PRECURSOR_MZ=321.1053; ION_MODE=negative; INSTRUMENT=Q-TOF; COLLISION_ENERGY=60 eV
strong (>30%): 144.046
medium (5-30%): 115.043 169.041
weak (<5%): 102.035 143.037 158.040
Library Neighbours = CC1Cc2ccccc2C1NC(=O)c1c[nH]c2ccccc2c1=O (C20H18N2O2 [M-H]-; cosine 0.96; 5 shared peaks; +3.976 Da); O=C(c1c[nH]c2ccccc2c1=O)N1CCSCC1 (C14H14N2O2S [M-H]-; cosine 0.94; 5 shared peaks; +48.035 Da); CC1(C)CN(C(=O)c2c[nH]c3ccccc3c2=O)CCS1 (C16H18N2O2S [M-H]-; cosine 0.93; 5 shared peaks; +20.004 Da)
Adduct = [M-H]-
Formula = C19H15FN2O2
Precursor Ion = C19H14FN2O2-
Rdbe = 13
Groups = amide; benzene ring; pyridine; aryl fluoride
Smiles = O=C(NC1CCc2ccc(F)cc21)c1c[nH]c2ccccc2c1=O
